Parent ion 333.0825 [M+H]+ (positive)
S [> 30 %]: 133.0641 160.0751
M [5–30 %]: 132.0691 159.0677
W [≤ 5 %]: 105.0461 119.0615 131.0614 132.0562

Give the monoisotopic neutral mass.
332.0743
Which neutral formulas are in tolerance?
C10H8F4N8O (-1.5 ppm), C15H13FN4O2S (+2.7 ppm), C8H21N4O4PS2 (+3.1 ppm), C8H18FN4O5PS (+9.8 ppm); 90 CHNOPSFCl formulas within 10 ppm
Which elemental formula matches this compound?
C15H13FN4O2S
Looking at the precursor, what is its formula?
C15H14FN4O2S+
Canonical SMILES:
Cc1cccc(S(=O)(=O)Nc2cccc(-c3nnc[nH]3)c2)c1F
Which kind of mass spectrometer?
Bruker timsTOF Pro 2
Collision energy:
40 eV
Collision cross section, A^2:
176.7
